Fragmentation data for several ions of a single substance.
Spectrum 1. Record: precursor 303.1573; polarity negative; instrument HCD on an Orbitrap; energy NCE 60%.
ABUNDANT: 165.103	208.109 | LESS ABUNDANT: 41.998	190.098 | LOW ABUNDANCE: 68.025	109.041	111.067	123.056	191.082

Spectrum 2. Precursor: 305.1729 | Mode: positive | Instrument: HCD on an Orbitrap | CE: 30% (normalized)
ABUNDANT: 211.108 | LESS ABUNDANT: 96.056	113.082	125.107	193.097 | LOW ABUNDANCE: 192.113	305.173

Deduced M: 304.1646 from 303.1573 as [M-H]-; 304.1656 from 305.1729 as [M+H]+.
Predicted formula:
C14H20N6O2
Which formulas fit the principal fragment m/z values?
from the [M+H]+ precursor, 193.097 C10H13N2O2+, 192.113 C10H14N3O+, 125.107 C7H13N2+, 113.082 C4H9N4+, 96.056 C4H6N3+
Proposed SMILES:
Cc1nc(C(C)(C)C)[nH]c(=O)c1C(=O)NC(C)c1ncn[nH]1
